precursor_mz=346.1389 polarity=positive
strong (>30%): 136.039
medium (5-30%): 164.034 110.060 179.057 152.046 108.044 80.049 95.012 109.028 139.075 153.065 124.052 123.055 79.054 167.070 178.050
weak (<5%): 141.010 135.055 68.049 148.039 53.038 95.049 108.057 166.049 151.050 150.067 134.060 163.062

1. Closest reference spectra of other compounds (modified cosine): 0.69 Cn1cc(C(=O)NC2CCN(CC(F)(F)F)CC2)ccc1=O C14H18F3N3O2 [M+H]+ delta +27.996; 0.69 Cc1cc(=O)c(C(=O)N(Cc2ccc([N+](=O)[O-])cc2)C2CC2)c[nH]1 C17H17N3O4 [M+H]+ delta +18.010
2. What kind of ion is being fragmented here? [M+H]+
3. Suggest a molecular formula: C17H19N3O5
4. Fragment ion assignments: 179.057 C9H9NO3+; 153.065 C7H9N2O2+; 139.075 C8H11O2+; 136.039 C7H6NO2+; 123.055 C6H7N2O+; 110.060 C6H8NO+; 108.044 C6H6NO+; 80.049 C5H6N+
5. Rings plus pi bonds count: 10
6. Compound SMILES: COc1cc(OC)c(OC)cc1C=NNC(=O)c1ccc(=O)n(C)c1
7. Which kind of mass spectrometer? Orbitrap ID-X
8. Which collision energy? 60% (normalized)
